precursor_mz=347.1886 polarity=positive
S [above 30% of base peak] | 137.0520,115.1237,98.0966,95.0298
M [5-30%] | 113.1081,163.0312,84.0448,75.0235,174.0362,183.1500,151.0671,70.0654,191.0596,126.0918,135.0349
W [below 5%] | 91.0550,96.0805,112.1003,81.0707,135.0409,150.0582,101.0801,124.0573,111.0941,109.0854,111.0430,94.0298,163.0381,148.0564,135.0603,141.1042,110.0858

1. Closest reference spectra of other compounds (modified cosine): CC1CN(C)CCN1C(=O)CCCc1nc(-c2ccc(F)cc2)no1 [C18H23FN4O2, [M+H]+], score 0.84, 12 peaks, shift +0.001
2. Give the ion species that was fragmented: [M+H]+
3. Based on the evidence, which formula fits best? C18H23FN4O2
4. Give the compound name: 1-(3,5-dimethylpiperazin-1-yl)-4-[3-(4-fluorophenyl)-1,2,4-oxadiazol-5-yl]butan-1-one
5. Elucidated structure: CC1CN(C(=O)CCCc2nc(-c3ccc(F)cc3)no2)CC(C)N1
6. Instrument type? Bruker timsTOF Pro 2
7. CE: 60 eV
8. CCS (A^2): 175.3
